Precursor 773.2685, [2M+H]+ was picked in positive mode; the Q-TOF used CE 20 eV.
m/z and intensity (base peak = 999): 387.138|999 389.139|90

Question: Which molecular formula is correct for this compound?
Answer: C20H22N2O4S
